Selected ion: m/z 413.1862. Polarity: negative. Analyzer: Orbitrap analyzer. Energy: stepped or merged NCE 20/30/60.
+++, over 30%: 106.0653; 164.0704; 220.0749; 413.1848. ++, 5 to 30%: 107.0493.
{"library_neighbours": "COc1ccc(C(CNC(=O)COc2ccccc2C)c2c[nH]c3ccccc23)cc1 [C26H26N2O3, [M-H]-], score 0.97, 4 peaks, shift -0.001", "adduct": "[M-H]-", "neutral_mass": "414.1943", "formula": "C26H26N2O3", "smiles": "c1cc(C(CNC(=O)COc2cccc(C)c2)c2c[nH]c3ccccc23)ccc1OC"}
